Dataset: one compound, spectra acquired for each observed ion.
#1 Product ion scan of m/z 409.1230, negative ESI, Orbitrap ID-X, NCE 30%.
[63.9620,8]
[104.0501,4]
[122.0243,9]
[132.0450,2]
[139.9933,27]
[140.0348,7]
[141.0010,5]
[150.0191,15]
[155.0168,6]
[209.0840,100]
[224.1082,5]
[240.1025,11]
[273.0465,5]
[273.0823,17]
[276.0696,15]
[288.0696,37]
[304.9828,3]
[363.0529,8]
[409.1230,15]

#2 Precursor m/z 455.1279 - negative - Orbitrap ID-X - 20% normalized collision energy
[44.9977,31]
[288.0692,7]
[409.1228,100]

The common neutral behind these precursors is 410.1303 from 409.1230 as [M-H]-, 410.1297 from 455.1279 as [M+HCOO]-.
Formula	C22H22N2O4S
Fragments	from the [M-H]- precursor, 288.0696 C15H14NO3S-, 276.0696 C14H14NO3S-, 155.0168 C7H7O2S-, 139.9933 C6H4O2S-, 63.9620 O2S-
Smiles	CN(c1ccccc1OC)S(=O)(=O)c1ccc(C(=O)NCc2ccccc2)cc1
